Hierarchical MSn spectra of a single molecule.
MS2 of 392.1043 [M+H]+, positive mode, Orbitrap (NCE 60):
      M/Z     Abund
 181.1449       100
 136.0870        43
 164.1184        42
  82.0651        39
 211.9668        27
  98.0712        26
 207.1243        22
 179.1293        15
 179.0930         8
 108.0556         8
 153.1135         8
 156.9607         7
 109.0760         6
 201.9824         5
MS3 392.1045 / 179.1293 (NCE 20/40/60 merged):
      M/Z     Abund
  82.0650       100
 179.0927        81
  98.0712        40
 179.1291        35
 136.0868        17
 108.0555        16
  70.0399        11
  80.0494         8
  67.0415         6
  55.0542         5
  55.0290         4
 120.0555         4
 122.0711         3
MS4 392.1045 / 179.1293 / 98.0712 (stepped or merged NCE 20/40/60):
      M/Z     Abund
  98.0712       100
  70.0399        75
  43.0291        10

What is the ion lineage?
C18H20Cl2N5O+, minus C9H5Cl2NO gives C9H15N4+, minus C5H7N gives C4H8N3+
MolecularFormula: C18H19Cl2N5O
Structure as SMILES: [nH]1c(C(=O)N2CCC(c3nncn3CC)CC2)cc2c(Cl)c(Cl)ccc12
